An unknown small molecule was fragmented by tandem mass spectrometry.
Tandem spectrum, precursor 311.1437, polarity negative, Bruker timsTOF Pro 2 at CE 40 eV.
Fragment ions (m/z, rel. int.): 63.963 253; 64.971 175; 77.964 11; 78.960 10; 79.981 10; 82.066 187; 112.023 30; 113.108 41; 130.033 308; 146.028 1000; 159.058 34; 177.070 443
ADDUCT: [M-H]-
FORMULA: C15H24N2O3S
SMILES: COCc1ccccc1CS(=O)(=O)NC1(CN)CCCC1
NAME: N-[1-(aminomethyl)cyclopentyl]-1-[2-(methoxymethyl)phenyl]methanesulfonamide
